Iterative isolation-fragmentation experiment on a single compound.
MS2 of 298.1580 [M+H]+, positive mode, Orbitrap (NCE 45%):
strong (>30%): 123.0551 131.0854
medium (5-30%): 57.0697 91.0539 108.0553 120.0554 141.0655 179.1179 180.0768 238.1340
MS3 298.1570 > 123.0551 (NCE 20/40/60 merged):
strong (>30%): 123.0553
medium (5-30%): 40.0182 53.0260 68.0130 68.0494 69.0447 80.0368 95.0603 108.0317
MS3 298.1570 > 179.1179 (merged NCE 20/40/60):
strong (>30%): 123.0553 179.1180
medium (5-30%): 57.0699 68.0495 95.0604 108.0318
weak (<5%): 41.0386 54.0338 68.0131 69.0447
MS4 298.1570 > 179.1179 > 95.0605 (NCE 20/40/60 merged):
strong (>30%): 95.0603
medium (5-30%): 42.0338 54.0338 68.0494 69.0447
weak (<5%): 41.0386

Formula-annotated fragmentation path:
C14H24N3O2S+ -(C8H17NOS)-> C6H7N2O+
C14H24N3O2S+ -(C4H9NOS)-> C10H15N2O+ -(C5H8O)-> C5H7N2+
{"formula": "C14H23N3O2S", "smiles": "CCc1c(C(=O)N2CC[S+]([O-])CC2)cnn1CC(C)C"}
